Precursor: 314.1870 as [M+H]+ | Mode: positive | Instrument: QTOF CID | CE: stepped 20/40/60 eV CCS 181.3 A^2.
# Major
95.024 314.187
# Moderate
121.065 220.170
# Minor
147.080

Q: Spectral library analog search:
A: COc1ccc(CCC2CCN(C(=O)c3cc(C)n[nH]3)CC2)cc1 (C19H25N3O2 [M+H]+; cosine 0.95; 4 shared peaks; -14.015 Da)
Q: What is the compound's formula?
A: C18H23N3O2
Q: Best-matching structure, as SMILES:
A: COc1ccc(CCC2CCN(C(=O)c3cc[nH]n3)CC2)cc1
